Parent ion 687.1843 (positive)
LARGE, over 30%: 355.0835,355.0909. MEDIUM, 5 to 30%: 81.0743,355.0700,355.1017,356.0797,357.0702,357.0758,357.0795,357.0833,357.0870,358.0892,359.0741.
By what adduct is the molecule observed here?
[2M+Na]+
Assigned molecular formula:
C14H21ClN2O3S
MS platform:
Bruker timsTOF Pro 2
Collision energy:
stepped 20/40/60 eV
CCS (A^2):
272.6
